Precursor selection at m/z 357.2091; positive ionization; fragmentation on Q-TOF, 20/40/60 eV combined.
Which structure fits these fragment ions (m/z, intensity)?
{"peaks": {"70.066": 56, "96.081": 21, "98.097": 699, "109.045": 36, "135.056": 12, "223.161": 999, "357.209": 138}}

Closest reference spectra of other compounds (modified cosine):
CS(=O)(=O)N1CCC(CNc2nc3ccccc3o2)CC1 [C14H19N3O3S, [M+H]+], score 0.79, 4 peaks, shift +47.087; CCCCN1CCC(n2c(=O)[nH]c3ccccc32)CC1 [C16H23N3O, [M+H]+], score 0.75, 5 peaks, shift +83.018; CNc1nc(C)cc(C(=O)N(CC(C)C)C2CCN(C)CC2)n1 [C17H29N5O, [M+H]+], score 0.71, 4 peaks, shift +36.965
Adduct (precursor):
[M+H]+
Elemental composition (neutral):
C20H25FN4O
Formula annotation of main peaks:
223.161 C13H20FN2+; 98.097 C6H12N+; 70.066 C4H8N+
Do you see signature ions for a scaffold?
109.045 = fluorobenzyl
What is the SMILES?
C1(N(Cc2ccccc2F)C(=O)NCc2ccncc2)CCN(C)CC1
